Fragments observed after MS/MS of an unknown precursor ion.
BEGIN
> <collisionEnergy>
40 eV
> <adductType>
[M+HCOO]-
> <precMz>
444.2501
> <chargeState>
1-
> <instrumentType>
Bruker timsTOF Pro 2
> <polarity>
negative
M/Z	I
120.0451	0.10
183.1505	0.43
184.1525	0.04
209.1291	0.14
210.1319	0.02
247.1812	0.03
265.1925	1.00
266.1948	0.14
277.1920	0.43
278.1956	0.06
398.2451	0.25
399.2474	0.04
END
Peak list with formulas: 398.2451 C23H32N3O3-; 277.1920 C16H25N2O2-; 265.1925 C15H25N2O2-; 209.1291 C11H17N2O2-; 183.1505 C10H19N2O-. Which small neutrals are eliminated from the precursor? CH2O2 (formic acid from the adduct) to 398.2451. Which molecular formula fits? C23H33N3O3. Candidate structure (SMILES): O=C(c1ccccc1)N1CCCC(C(=O)NC(C)(C)C(=O)NCC2CCCC2)C1. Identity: 2-[(1-benzoylpiperidin-3-yl)formamido]-N-(cyclopentylmethyl)-2-methylpropanamide.
